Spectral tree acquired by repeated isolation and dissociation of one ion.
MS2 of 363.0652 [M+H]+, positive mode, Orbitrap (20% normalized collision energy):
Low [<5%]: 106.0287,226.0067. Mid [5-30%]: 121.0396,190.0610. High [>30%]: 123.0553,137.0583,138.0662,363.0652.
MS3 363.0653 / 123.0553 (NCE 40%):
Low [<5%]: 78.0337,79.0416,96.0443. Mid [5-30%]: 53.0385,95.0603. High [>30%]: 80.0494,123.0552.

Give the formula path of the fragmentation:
C16H13ClFN4O3+, minus C10H6ClFN2O2 gives C6H7N2O+
FORMULA	C16H12ClFN4O3
SMILES	O=C(NNC1CC(=O)N(c2ccc(F)c(Cl)c2)C1=O)c1ccncc1
